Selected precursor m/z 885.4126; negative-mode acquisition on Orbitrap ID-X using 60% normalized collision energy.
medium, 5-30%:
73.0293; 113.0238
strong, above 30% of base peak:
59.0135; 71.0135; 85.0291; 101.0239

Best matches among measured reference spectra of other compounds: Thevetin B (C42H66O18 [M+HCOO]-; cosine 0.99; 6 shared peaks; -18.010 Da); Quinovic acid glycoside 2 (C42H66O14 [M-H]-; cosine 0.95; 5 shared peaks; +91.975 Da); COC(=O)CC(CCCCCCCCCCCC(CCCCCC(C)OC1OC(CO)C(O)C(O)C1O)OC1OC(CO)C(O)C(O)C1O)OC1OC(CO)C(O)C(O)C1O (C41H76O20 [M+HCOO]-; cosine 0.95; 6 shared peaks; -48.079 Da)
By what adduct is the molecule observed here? [M+HCOO]-
Determine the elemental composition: C42H64O17
Telltale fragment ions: 113.0238 = hexuronic-acid or hexose ring fragment, 59.0135 = acetate or sugar cross-ring ion
What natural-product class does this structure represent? Terpenoids; Steroids; Cardenolides
functional_groups: lactone; ketone; alcohol; methoxy; glycoside
Any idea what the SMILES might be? COC1CC(OC2CCC3(C)C(CCC45CCC(C6=CC(=O)OC6)C(C)(CCC43)C5=O)C2)OC(C)C1OC1OC(COC2OC(CO)C(O)C(O)C2O)C(O)C(O)C1O
Producer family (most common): Apocynaceae
